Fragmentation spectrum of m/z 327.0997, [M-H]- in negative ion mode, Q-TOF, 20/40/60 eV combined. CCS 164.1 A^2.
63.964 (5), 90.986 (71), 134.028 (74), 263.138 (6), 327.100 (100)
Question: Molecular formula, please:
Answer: C12H19F3N2O3S
Question: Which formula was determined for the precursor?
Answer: C12H18F3N2O3S-
Question: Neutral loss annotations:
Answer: O2S (sulfur dioxide) to 263.138
Question: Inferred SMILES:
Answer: N(C(=O)C1CCN(C)S1(=O)=O)C1(C(F)(F)F)CCCCC1
